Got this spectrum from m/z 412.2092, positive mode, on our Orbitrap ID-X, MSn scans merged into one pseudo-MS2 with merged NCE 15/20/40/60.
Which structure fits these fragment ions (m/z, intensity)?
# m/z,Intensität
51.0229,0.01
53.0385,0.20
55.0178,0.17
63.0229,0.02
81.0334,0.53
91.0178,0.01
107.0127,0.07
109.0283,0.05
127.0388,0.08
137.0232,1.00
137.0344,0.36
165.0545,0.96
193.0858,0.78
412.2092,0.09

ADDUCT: [M+H]+
FORMULA: C20H25N7O3
RDBE: 12
GROUPS: amide, benzene ring, piperazine, pyrimidine
SMILES: CCOc1ccc(C(=O)N2CCN(c3ncnc4c3nnn4C)CC2)cc1OCC
